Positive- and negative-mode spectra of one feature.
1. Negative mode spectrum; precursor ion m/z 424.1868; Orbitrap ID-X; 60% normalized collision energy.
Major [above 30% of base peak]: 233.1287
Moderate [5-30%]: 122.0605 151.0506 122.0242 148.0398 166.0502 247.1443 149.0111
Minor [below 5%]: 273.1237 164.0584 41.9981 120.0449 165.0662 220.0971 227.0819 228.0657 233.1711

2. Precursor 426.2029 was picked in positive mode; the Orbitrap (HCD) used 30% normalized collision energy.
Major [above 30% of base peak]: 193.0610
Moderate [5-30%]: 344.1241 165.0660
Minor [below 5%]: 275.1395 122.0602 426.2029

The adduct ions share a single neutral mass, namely 425.1941 from 424.1868 as [M-H]-, 425.1956 from 426.2029 as [M+H]+.
Molecular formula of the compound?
C23H27N3O5
Note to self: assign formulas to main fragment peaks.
from the [M+H]+ precursor, 344.1241 C17H18N3O5+, 275.1395 C15H19N2O3+, 193.0610 C9H9N2O3+, 165.0660 C8H9N2O2+
Proposed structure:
O=C(Cn1c2c(c(=O)n(C3CCCCC3)c1=O)CCC2)Nc1ccc2c(c1)OCCO2
